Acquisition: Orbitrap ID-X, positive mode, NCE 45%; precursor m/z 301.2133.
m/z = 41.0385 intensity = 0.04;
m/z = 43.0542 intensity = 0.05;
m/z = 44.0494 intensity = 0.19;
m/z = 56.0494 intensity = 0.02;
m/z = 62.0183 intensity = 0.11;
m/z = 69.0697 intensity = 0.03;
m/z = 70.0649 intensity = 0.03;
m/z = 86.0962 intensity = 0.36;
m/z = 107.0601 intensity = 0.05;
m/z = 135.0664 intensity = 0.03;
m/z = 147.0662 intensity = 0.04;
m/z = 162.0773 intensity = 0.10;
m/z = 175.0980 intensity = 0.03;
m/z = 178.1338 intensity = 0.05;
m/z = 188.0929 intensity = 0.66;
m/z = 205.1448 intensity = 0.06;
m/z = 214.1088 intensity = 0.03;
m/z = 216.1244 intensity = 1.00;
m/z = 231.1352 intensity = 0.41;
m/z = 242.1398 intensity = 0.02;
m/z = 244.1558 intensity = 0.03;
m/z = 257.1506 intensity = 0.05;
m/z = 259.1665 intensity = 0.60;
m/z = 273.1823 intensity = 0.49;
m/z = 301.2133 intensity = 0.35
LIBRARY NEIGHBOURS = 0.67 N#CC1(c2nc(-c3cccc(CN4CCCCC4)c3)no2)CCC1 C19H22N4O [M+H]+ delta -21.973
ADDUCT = [M+H]+
FORMULA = C16H24N6
PRECURSOR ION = C16H25N6+
FRAGMENTS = 259.1665 C13H19N6+; 216.1244 C11H14N5+; 188.0929 C9H10N5+
SMILES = CC(C)N1CCN(c2ccc3nnc(C4CCC4)n3n2)CC1
NAME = 1-{3-CYCLOBUTYL-[1,2,4]TRIAZOLO[4,3-B]PYRIDAZIN-6-YL}-4-(PROPAN-2-YL)PIPERAZINE
